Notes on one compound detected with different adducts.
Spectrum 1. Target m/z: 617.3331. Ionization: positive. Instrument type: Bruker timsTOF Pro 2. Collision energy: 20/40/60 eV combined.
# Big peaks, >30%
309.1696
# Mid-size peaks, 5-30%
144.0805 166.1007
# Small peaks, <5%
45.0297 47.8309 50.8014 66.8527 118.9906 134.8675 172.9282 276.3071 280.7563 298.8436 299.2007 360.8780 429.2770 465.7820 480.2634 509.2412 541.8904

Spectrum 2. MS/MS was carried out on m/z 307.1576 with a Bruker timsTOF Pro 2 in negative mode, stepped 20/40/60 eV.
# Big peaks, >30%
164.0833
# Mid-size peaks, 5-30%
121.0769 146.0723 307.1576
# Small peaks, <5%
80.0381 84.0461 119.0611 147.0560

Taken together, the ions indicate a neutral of 308.1629 from 617.3331 as [2M+H]+, 308.1649 from 307.1576 as [M-H]-.
{"formula": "C18H20N4O", "fragments": "from the [2M+H]+ precursor, 309.1696 C18H21N4O+, 144.0805 C10H10N+", "smiles": "Cc1cc2cc(CNC(=O)C3CCn4cncc4C3)ccc2[nH]1"}
